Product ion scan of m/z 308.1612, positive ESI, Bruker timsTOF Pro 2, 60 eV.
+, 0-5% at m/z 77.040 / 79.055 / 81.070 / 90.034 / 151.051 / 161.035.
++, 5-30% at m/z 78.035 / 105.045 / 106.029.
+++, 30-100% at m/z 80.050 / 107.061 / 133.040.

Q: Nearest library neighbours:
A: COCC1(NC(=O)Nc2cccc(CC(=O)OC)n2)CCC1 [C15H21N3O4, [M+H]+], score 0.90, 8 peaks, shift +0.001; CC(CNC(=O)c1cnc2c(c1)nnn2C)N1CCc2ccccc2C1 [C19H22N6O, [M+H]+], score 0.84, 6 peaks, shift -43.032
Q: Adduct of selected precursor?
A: [M+H]+
Q: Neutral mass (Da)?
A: 307.1532
Q: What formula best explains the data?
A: C15H21N3O4
Q: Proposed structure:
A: C1CCC1(O)CCNC(=O)Nc1cccc(CC(=O)OC)n1
Q: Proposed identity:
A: methyl 2-[6-({[2-(1-hydroxycyclobutyl)ethyl]carbamoyl}amino)pyridin-2-yl]acetate
